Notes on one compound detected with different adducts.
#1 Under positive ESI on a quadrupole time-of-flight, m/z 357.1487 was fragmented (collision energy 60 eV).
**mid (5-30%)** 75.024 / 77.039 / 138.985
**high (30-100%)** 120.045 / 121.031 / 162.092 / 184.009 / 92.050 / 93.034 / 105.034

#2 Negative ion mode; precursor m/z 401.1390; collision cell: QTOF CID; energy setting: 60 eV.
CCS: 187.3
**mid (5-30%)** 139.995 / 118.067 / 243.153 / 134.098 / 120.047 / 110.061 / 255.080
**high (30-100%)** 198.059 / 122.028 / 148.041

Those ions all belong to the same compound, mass 356.1414 from 357.1487 as [M+H]+; 356.1408 from 401.1390 as [M+HCOO]-.
Assigned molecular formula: C16H24N2O5S
Formula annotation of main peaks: from the [M+HCOO]- precursor, 198.059 C9H12NO2S-; 139.995 C6H4O2S-; 134.098 C9H12N-; 122.028 C3H8NO2S-; 118.067 C8H8N-
Write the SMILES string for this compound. CC(C)NS(=O)(=O)c1ccc(C(=O)N2CCC(CO)C(O)C2)cc1
Name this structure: 4-[3-hydroxy-4-(hydroxymethyl)piperidine-1-carbonyl]-N-(propan-2-yl)benzene-1-sulfonamide
